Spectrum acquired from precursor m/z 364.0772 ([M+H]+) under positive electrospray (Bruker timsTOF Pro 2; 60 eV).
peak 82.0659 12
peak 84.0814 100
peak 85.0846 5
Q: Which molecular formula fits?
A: C15H18BrN5O
Q: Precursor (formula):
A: C15H19BrN5O+
Q: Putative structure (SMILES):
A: CN1CCCC1C(=O)NCc1nc(-c2ccc(Br)cc2)n[nH]1
